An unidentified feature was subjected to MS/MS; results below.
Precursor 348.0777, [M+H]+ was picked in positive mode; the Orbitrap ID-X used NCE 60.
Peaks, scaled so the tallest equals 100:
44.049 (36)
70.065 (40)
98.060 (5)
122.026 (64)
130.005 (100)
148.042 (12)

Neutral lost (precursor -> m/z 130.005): C8H14N2O3S
Key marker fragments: 70.065 = pyrrolinium (proline/pyrrolidine immonium)
Which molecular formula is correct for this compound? C13H18ClN3O4S
Proposed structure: CN(CC(=O)N1CCC(Oc2ccncc2Cl)C1)S(C)(=O)=O
